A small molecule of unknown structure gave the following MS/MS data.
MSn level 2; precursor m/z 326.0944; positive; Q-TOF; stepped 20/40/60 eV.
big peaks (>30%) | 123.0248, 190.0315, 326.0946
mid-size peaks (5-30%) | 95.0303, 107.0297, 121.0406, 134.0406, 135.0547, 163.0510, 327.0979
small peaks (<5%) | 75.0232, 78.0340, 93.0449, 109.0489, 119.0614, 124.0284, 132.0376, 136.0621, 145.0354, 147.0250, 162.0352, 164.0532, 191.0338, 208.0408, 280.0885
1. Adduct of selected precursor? [M+H]+
2. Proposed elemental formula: C17H12FN3O3
3. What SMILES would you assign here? c1ccnc2c1N(C(=O)c1cc(-c3ccc(F)cc3)on1)CCO2
